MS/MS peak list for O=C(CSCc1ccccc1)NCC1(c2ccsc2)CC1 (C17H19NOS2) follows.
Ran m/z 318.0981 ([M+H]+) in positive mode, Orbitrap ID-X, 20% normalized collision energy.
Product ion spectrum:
# Major, >30%
91.0539 [C7H7+],154.0683 [C8H12NS+]
# Moderate, 5-30%
137.0418 [C8H9S+],143.0854,182.0636 [C9H12NOS+],227.0894,244.1159,318.0982 [C17H20NOS2+]
# Minor, <5%
92.0161 [C2H6NOS+],97.0104 [C5H5S+],102.0005 [C3H4NOS+],130.0319,149.0418 [C9H9S+],300.0888
